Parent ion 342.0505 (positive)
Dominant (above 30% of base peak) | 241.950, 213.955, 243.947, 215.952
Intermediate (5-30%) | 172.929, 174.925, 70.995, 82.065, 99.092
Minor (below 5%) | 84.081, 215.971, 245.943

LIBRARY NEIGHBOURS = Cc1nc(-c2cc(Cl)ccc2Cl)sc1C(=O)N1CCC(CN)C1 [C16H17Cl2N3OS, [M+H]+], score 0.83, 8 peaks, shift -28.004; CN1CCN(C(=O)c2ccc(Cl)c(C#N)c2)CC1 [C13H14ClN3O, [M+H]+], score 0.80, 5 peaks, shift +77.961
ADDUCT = [M+H]+
CANDIDATE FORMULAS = C14H16ClN3OS2 (+2.6 ppm), C9H16N3O7PS (-4.2 ppm), C11H14ClF2N3O3S (+5.8 ppm); 108 CHNOPSFCl formulas within 10 ppm
FORMULA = C14H16ClN3OS2
FRAGMENTS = 241.950 C9H5ClNOS2+; 213.955 C8H5ClNS2+; 82.065 C5H8N+
GROUPS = amide; primary amine; piperidine; thiophene; thiazole; aryl chloride
SMILES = Cc1nc(-c2ccc(Cl)s2)sc1C(=O)N1CCCC(N)C1
NAME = 1-[2-(5-chlorothiophen-2-yl)-4-methyl-1,3-thiazole-5-carbonyl]piperidin-3-amine
INSTRUMENT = Bruker timsTOF Pro 2
COLLISION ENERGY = 40 eV
CCS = 184.2
